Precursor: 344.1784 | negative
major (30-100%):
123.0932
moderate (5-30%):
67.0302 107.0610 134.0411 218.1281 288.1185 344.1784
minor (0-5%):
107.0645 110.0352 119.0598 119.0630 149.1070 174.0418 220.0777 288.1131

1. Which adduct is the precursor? [M-H]-
2. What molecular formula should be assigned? C19H24FN3O2
3. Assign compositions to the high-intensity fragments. 288.1185 C15H15FN3O2-; 220.0777 C12H11FNO2-; 218.1281 C12H16N3O-; 134.0411 C8H5FN-; 123.0932 C7H11N2-; 110.0352 C4H4N3O-; 107.0610 C6H7N2-; 67.0302 C3H3N2-
4. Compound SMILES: CC(C)(C)n1cc(C(=O)NC2(c3cccc(F)c3)CCOCC2)cn1
5. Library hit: 1-tert-butyl-N-[4-(3-fluorophenyl)oxan-4-yl]-1H-pyrazole-4-carboxamide
6. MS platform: Bruker timsTOF Pro 2
7. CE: 40 eV
8. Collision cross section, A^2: 190.5
